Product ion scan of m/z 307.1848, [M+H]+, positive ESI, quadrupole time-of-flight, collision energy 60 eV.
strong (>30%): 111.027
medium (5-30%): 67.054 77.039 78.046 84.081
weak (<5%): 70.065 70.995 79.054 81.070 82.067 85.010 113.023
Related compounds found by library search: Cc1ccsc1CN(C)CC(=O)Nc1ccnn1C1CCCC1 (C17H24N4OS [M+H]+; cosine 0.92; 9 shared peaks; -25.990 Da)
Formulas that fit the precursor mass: C17H26N2OS (+3.1 ppm), C13H26N2O6 (-5.1 ppm), C10H23FN8S (+8.1 ppm); 20 CHNOPSFCl formulas within 10 ppm
Neutral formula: C17H26N2OS
In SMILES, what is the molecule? Cc1ccsc1CNC(=O)CN1CCCC1C1CCCC1
Which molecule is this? 2-(2-cyclopentylpyrrolidin-1-yl)-N-[(3-methylthiophen-2-yl)methyl]acetamide
